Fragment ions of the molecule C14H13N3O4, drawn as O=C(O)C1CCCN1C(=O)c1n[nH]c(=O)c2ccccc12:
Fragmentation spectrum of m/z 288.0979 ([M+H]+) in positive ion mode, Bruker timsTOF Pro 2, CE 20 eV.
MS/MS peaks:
**S [over 30%]** 242.0933 [C13H12N3O2+], 288.0987 [C14H14N3O4+]
**M [5 to 30%]** 173.0357 [C9H5N2O2+], 70.0656 [C4H8N+]
**W [up to 5%]** 145.0401 [C8H5N2O+]
CCS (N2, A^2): 160.5
